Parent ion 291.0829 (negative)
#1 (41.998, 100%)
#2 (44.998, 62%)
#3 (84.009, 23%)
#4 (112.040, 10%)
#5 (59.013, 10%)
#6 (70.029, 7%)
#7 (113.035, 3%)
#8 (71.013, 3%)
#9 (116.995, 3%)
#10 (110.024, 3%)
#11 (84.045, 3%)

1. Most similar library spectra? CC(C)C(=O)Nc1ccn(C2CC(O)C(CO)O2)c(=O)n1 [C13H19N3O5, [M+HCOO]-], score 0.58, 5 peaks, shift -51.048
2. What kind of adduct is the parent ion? [M+HCOO]-
3. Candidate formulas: C7H16F2N2O3S (-1.1 ppm), C9H14N2O6 (-2.0 ppm), C5H10F4N6O (-2.1 ppm); 11 CHNOPSFCl formulas within 5 ppm
4. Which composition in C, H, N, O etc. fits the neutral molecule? C9H14N2O6
5. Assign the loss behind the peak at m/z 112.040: C5H9NO6
6. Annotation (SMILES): O=C1CCN(C2OC(CO)C(O)C2O)C(=O)N1
7. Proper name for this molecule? 5,6-Dihydrouridine
8. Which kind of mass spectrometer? Orbitrap ID-X
9. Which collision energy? 60% (normalized)
